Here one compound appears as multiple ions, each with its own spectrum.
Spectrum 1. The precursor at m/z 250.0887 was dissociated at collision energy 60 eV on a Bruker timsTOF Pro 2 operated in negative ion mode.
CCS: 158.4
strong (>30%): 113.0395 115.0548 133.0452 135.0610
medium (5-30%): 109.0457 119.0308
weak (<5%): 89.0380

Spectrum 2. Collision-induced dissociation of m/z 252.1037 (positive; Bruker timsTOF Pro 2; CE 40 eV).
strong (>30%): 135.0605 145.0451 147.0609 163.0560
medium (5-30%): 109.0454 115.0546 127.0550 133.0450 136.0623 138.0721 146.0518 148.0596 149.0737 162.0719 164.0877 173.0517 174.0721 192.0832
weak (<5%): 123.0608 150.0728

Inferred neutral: 251.0960 from 250.0887 as [M-H]-; 251.0964 from 252.1037 as [M+H]+
1. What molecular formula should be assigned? C13H14FNO3
2. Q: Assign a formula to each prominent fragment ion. from the [M+H]+ precursor, 164.0877 C10H11FN+, 163.0560 C10H8FO+, 147.0609 C10H8F+, 145.0451 C10H6F+, 135.0605 C9H8F+
3. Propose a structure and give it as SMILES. CC(=O)N1CC(C(=O)O)C(c2cccc(F)c2)C1
